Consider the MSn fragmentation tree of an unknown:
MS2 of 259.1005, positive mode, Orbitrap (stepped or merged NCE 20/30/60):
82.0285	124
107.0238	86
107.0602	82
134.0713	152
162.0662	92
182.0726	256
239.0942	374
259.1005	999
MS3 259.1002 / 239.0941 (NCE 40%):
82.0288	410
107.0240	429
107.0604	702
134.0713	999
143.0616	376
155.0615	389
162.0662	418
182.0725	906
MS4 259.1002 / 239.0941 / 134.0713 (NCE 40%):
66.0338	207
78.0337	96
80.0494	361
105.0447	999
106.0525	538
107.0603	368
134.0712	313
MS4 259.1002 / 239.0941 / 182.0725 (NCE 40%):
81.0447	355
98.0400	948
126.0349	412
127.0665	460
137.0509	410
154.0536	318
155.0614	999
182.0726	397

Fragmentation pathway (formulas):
C10H13F2N4O2+, minus FH gives C10H12FN4O2+, minus C3H4FNO2 gives C7H8N3+
C10H13F2N4O2+, minus FH gives C10H12FN4O2+, minus C2H3NO gives C8H9FN3O+
Q: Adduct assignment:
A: [M+H]+
Q: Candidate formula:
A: C10H12F2N4O2
Q: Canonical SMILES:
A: C(#N)c1c(NCC(C)(F)F)n(C)c(=O)n(C)c1=O
